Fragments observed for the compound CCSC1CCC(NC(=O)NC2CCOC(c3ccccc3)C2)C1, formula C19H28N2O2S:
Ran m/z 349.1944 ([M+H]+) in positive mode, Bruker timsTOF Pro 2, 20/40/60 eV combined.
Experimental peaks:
peaks = [(67.055, 8), (74.060, 56), (91.055, 11), (115.055, 17), (117.071, 100), (128.063, 30), (129.072, 12), (143.087, 26), (146.101, 10), (172.079, 13), (245.132, 7), (349.195, 27)]
Ion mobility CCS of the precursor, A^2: 187.4
